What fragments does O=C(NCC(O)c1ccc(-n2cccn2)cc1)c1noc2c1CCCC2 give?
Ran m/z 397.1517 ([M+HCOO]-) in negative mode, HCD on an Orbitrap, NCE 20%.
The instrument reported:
(44.9975 32)|(122.0599 100)|(228.0759 4)|
(351.1437 9)
